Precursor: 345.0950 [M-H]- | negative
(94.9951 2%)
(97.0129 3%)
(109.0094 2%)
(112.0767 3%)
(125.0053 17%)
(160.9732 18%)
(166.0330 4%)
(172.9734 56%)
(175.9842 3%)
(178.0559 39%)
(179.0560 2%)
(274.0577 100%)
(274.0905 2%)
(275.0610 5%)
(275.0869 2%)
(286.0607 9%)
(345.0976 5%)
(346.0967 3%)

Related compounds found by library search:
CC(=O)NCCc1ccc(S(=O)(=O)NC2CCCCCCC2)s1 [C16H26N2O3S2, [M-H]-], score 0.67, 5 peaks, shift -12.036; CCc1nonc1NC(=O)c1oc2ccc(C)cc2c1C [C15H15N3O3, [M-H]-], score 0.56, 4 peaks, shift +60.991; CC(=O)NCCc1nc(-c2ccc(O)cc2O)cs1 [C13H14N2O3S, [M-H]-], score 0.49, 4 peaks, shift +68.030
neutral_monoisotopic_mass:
346.1021
Formulas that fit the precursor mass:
C14H22N2O4S2 (+0.5 ppm), C8H20Cl2N8O3 (-3.7 ppm), C19H20Cl2N2 (+5.6 ppm), C10H24ClN4O3PS (+7.9 ppm), C12H11FN10O2 (-8.0 ppm); 92 CHNOPSFCl formulas within 10 ppm
Which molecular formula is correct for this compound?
C14H22N2O4S2
Elemental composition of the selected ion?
C14H21N2O4S2-
Functional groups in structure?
amide; alcohol; sulfonamide; pyrrolidine; thiophene
What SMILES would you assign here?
CC(=O)NCCc1ccc(S(=O)(=O)N2CC(C)C(CO)C2)s1
Substance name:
N-[2-(5-{[(3S,4S)-3-(hydroxymethyl)-4-methylpyrrolidin-1-yl]sulfonyl}thiophen-2-yl)ethyl]acetamide
MS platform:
Bruker timsTOF Pro 2
Energy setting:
20 eV
Collision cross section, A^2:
170.1
